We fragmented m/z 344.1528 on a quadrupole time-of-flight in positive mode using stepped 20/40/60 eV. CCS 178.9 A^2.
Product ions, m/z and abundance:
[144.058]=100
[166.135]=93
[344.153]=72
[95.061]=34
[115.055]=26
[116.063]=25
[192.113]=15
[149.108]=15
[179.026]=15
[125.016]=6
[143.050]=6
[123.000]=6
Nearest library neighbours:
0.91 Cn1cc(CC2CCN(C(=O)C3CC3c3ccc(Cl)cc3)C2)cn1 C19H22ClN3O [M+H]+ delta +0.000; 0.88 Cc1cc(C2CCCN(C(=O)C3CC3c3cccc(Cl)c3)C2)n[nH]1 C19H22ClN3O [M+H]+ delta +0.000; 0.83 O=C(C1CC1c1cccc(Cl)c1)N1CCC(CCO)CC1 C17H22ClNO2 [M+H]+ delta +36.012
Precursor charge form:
[M+H]+
Candidate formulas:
C19H22ClN3O (+1.1 ppm), C18H22N3O2P (+1.6 ppm), C20H25NS2 (+7.8 ppm); 48 CHNOPSFCl formulas within 10 ppm
Formula:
C19H22ClN3O
What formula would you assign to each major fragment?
192.113 C10H14N3O+; 179.026 C10H8ClO+; 166.135 C9H16N3+; 149.108 C9H13N2+; 125.016 C7H6Cl+; 116.063 C9H8+; 115.055 C9H7+; 95.061 C5H7N2+
Common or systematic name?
4-({1-[2-(3-chlorophenyl)cyclopropanecarbonyl]pyrrolidin-3-yl}methyl)-1-methyl-1H-pyrazole
Proposed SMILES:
Cn1cc(CC2CCN(C(=O)C3CC3c3cccc(Cl)c3)C2)cn1
